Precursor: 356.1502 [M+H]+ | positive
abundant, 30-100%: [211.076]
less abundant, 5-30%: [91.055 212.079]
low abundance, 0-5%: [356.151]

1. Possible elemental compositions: C16H17F4N5 (+2.6 ppm), C20H21NO5 (+2.7 ppm), C18H23F2NO2S (+3.3 ppm), C12H25N3O7S (+4.5 ppm), C24H21NS (+9.7 ppm); 60 CHNOPSFCl formulas within 10 ppm
2. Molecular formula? C20H21NO5
3. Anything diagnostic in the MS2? 91.055 = benzyl/tropylium
4. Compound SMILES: O=C(O)CC1COCCN1C(=O)c1ccc(OCc2ccccc2)cc1
5. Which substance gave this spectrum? 2-{4-[4-(benzyloxy)benzoyl]morpholin-3-yl}acetic acid
6. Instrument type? Bruker timsTOF Pro 2
7. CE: 20 eV
8. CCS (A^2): 189.6
